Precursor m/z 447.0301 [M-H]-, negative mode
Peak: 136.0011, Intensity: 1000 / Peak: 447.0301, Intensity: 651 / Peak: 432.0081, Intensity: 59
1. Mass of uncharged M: 448.0374
2. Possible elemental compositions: C17H15F3N2O5S2 (-0.2 ppm), C14H12Cl2F2N8O3 (-0.8 ppm), C16H2F6N10 (+1.3 ppm); 207 CHNOPSFCl formulas within 5 ppm
3. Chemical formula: C17H15F3N2O5S2
4. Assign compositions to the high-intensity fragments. 432.0081 C16H11F3N2O5S2-; 136.0011 C4HF3NO-
5. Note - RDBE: 10
6. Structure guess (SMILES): N(c1ccc(OC)c(OC)c1)S(=O)(=O)c1cc(-c2cc(C(F)(F)F)on2)sc1C
7. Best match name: N-(3,4-dimethoxyphenyl)-2-methyl-5-[5-(trifluoromethyl)-1,2-oxazol-3-yl]thiophene-3-sulfonamide
8. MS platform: Orbitrap ID-X
9. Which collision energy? NCE 20
